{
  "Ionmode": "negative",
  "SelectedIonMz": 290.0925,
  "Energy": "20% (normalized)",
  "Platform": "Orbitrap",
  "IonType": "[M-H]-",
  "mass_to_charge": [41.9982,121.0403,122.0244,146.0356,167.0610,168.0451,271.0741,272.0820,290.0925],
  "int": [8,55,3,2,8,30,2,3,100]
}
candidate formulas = C9H17N5O4S (-1.2 ppm), C9H14F5N3O2 (-2.9 ppm), C17H13N3O2 (-3.4 ppm); 18 CHNOPSFCl formulas within 5 ppm
formula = C17H13N3O2
rdbe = 13
smiles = O=C(NN=Cc1c(O)ccc2ccccc12)c1ccncc1
